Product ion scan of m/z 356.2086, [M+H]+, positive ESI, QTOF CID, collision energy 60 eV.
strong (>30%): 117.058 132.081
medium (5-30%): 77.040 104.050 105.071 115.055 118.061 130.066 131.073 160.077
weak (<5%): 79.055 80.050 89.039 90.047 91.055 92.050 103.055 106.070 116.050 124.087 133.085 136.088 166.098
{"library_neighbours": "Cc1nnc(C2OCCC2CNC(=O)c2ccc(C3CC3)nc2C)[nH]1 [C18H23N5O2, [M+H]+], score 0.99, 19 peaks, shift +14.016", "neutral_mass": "355.2008", "formula": "C19H25N5O2", "fragments": "132.081 C9H10N+; 131.073 C9H9N+; 130.066 C9H8N+; 117.058 C8H7N+; 115.055 C9H7+", "rdbe": "10", "smiles": "Cc1n[nH]c(C2CCOC2CN(C)C(=O)c2ccc(C3CC3)nc2C)n1"}
